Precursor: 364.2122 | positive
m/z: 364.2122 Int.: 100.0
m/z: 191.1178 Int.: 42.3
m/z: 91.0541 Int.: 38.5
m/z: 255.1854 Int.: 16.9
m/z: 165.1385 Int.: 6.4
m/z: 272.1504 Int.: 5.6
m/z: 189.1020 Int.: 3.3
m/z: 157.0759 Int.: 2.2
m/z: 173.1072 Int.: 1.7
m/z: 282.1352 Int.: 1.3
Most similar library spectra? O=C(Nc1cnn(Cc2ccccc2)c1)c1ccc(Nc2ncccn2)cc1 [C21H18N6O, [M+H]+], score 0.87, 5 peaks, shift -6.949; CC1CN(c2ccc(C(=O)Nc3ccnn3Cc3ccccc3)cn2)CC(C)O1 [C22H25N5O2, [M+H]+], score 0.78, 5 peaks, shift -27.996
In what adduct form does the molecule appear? [M+H]+
Formula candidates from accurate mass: C10H27F2N7O5 (+2.1 ppm), C17H30FNO6 (-2.2 ppm), C21H25N5O (-2.7 ppm); 16 CHNOPSFCl formulas within 5 ppm
Formula: C21H25N5O
Which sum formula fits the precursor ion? C21H26N5O+
Can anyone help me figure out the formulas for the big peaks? 272.1504 C14H18N5O+; 191.1178 C11H15N2O+; 189.1020 C11H13N2O+; 165.1385 C10H17N2+; 91.0541 C7H7+
What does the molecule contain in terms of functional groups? amide, benzene ring, pyrazole
Proposed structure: Cn1cc(C(=O)Nc2cnn(Cc3ccccc3)c2)c(C2CCCCC2)n1
MS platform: Orbitrap ID-X
Energy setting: 20% (normalized)
